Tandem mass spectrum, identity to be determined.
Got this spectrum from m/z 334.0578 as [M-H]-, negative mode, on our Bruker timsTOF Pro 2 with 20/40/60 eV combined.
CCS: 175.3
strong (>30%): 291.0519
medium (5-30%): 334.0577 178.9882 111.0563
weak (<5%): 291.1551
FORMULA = C13H13ClF3N3O2
SMILES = FC(F)(F)c1cc(Cl)cc(C(=O)NC2CCN(C(N)=O)C2)c1
